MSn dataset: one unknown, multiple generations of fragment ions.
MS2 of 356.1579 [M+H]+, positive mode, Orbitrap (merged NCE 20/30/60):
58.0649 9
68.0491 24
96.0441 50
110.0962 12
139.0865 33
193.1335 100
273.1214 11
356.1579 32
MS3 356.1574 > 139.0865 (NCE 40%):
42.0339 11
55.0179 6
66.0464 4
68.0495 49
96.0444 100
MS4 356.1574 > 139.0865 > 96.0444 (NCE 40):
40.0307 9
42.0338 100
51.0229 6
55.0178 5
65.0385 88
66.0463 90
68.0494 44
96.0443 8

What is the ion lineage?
C17H21F3N3O2+ -(C10H10F3NO)-> C7H11N2O+ -(C2H5N)-> C5H6NO+
FORMULA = C17H20F3N3O2
SMILES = Cc1cc(CN2CCCC(COc3ncccc3C(F)(F)F)C2)on1
